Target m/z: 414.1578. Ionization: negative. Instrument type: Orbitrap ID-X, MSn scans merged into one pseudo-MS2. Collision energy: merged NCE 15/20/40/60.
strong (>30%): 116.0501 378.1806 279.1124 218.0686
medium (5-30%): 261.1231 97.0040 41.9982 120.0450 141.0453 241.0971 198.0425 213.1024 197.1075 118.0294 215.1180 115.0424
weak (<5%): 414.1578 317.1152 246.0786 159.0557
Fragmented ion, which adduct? [M+Cl]-
What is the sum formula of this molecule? C22H25N3O3
In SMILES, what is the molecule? C(=O)(NC(C(=O)NCc1ccc(OC)cc1)C(C)C)c1cc2ccccc2[nH]1
Proper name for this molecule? EiM08-08769
